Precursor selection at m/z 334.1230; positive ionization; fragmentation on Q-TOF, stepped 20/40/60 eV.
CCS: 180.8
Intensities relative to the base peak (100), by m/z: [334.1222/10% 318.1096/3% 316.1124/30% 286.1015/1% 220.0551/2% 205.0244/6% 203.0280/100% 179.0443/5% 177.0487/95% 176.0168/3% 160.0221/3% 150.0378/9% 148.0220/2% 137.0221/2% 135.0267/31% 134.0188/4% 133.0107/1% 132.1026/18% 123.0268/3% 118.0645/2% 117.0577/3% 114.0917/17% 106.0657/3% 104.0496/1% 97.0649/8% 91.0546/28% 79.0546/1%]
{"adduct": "[M+H]+", "precursor_ion": "C16H20N3O3S+", "fragments": "316.1124 C16H18N3O2S+; 203.0280 C10H7N2OS+; 177.0487 C9H9N2S+", "formula": "C16H19N3O3S", "groups": "alcohol, urea, benzene ring, thiazole", "smiles": "O=C(NCC1(O)CCOCC1)Nc1ncc(-c2ccccc2)s1", "name": "1-[(4-hydroxyoxan-4-yl)methyl]-3-(5-phenyl-1,3-thiazol-2-yl)urea"}
